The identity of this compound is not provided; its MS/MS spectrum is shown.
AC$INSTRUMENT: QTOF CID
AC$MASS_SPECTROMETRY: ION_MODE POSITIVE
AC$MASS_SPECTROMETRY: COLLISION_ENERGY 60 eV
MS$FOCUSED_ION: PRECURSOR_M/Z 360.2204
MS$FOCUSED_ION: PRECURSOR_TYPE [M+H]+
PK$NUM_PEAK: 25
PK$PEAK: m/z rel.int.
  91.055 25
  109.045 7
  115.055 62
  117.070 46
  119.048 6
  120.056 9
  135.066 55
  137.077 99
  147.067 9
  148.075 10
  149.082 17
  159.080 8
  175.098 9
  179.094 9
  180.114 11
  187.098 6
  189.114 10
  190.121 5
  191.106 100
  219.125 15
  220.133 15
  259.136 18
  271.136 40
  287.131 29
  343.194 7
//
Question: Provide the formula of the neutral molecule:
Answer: C19H26FN5O
Question: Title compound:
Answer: 6-[(2S,4S)-2-(aminomethyl)-4-methoxypyrrolidin-1-yl]-N-[2-(4-fluoro-2-methylphenyl)ethyl]pyrimidin-4-amine
Question: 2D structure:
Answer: COC1CC(CN)N(c2cc(NCCc3ccc(F)cc3C)ncn2)C1
